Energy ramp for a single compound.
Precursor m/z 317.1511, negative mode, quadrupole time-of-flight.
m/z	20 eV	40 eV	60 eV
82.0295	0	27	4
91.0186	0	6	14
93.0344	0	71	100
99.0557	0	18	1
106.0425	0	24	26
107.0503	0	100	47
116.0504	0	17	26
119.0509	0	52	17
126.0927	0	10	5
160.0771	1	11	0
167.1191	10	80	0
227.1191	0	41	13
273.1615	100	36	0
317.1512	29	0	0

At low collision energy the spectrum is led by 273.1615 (C16H21N2O2-); at high energy, 93.0344 (C6H5O-) takes over.
Question: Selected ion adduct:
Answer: [M-H]-
Question: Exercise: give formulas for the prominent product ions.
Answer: 273.1615 C16H21N2O2-; 227.1191 C14H15N2O-; 167.1191 C9H15N2O-; 160.0771 C10H10NO-; 126.0927 C7H12NO-; 119.0509 C8H7O-; 116.0504 C8H6N-; 107.0503 C7H7O-
Question: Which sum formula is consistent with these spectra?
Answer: C17H22N2O4
Question: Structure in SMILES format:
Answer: O=C(O)c1cccc2c1OCCN(CC(=O)N1CCCCC1)C2
Question: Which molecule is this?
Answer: 4-[2-oxo-2-(piperidin-1-yl)ethyl]-2,3,4,5-tetrahydro-1,4-benzoxazepine-9-carboxylic acid
